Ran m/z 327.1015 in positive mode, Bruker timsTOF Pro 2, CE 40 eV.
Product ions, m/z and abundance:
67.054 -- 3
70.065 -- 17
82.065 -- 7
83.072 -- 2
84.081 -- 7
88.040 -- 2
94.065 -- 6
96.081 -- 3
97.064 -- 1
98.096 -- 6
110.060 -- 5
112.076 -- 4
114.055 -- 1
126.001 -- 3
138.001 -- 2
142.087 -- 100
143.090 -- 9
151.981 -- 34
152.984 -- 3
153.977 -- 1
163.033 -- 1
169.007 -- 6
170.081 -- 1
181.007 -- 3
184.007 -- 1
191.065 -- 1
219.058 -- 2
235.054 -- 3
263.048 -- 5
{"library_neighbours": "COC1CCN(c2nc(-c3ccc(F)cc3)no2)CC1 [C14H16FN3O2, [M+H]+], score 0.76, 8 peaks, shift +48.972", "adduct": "[M+H]+", "neutral_mass": "326.0936", "formula": "C14H18N2O5S", "precursor_ion": "C14H19N2O5S+", "fragments": "151.981 C6H2NO2S+; 142.087 C7H12NO2+; 84.081 C5H10N+; 82.065 C5H8N+; 70.065 C4H8N+", "smiles": "O=C(OC)c1sccc1NC(=O)C1CCCN(C(=O)OC)C1", "name": "methyl 3-{[2-(methoxycarbonyl)thiophen-3-yl]carbamoyl}piperidine-1-carboxylate"}
